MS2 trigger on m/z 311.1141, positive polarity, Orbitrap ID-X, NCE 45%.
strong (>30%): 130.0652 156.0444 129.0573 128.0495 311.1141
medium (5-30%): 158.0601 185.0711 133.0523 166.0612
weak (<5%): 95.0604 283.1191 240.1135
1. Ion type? [M+H]+
2. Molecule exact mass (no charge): 310.1066
3. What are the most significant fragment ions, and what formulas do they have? 185.0711 C11H9N2O+, 166.0612 C7H8N3O2+, 158.0601 C10H8NO+, 156.0444 C10H6NO+, 130.0652 C9H8N+, 129.0573 C9H7N+, 128.0495 C9H6N+, 95.0604 C5H7N2+
4. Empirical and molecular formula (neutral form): C16H14N4O3
5. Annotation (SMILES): c1cccc2nccc(C(=O)N3CCN4C(=O)NC(=O)C4C3)c12
